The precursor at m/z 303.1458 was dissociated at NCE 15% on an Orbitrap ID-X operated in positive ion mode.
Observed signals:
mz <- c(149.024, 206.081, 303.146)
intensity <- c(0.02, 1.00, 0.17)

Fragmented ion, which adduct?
[M+H]+
Which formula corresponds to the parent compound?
C15H18N4O3
Fragment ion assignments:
206.081 C11H12NO3+
DBE:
9
Groups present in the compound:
amide, benzene ring
Canonical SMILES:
Cc1nc(C)n(C(C)CNC(=O)c2ccc3c(c2)OCO3)n1
Name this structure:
N-[2-(3,5-dimethyl-1H-1,2,4-triazol-1-yl)propyl]-1,3-benzodioxole-5-carboxamide
